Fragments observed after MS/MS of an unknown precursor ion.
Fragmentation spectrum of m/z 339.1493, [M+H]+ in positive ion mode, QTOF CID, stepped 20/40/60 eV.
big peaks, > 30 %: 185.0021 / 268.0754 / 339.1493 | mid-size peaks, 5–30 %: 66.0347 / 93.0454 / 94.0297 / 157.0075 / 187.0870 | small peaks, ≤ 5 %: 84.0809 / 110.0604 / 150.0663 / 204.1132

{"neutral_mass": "338.1413", "precursor_ion": "C15H23N4O3S+", "fragments": "268.0754 C11H14N3O3S+; 204.1132 C11H14N3O+; 187.0870 C11H11N2O+; 185.0021 C6H5N2O3S+; 157.0075 C5H5N2O2S+; 110.0604 C6H8NO+; 93.0454 C5H5N2+; 66.0347 C4H4N+", "neutral_losses": "C4H9N (pyrrolidine) to 268.0754", "diagnostic_ions": "84.0809 = tetrahydropyridinium (piperidine type)", "formula": "C15H22N4O3S", "rdbe": "7", "groups": "amide; tertiary amine; sulfonamide; pyridine; piperidine; pyrrolidine", "smiles": "c1cc(C(=O)N2CCCC(N3CCCC3)C2)cc(S(N)(=O)=O)n1", "name": "4-[3-(pyrrolidin-1-yl)piperidine-1-carbonyl]pyridine-2-sulfonamide"}
